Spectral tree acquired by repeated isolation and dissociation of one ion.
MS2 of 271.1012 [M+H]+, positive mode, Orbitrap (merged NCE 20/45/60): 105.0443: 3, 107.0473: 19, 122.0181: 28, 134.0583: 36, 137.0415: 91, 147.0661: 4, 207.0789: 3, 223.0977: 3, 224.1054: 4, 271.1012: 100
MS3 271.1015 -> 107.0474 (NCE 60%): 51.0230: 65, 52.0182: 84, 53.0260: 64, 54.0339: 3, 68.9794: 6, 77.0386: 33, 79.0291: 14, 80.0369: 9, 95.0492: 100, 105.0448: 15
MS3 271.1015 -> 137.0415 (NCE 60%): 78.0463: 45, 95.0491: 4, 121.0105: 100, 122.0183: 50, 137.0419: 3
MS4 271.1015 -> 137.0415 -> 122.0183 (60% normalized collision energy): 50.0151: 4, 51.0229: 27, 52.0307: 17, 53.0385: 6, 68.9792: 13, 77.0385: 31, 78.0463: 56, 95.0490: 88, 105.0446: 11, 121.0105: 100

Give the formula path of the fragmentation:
C14H15N4S+ -(C6H6N4)-> C8H9S+ -(CH3)-> C7H6S+
Q: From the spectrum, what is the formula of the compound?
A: C14H14N4S
Q: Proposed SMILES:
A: n1cc2cc(NCc3ccc(SC)cc3)cnc2[nH]1
